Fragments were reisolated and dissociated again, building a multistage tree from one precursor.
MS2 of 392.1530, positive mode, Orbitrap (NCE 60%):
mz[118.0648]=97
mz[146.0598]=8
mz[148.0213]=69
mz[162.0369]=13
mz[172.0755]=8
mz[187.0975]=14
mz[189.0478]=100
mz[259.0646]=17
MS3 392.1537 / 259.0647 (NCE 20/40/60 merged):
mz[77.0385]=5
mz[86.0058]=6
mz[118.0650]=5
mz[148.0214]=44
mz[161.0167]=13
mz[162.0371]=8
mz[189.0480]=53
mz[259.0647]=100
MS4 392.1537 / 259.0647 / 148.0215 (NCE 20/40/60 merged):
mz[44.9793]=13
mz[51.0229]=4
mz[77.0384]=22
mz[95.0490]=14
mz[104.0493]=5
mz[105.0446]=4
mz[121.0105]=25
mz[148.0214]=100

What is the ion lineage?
C21H22N5OS+, minus C9H11N gives C12H11N4OS+, minus C4H5N3O gives C8H6NS+
Question: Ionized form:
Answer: [M+H]+
Question: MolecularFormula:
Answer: C21H21N5OS
Question: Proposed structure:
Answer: O=C(CSc1nnc2n1CCN2c1ccccc1)N1CCCc2ccccc21
